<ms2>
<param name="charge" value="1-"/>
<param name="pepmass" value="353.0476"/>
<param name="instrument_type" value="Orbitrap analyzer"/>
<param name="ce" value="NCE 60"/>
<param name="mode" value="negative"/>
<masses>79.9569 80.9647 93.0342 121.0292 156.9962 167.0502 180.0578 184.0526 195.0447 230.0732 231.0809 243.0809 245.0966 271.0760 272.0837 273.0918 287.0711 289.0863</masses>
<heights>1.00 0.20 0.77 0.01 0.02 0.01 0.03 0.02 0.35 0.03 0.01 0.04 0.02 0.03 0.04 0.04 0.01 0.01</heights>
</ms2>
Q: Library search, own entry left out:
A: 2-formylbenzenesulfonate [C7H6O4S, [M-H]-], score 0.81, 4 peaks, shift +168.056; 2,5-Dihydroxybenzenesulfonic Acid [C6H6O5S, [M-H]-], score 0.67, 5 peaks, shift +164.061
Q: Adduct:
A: [M-H]-
Q: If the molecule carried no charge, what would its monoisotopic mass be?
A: 354.0562
Q: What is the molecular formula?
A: C19H14O5S
Q: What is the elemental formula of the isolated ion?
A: C19H13O5S-
Q: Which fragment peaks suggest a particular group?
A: 79.9569 = SO3 radical anion
Q: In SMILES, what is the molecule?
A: O=C1C=CC(=C(c2ccc(O)cc2)c2ccccc2S(=O)(=O)O)C=C1
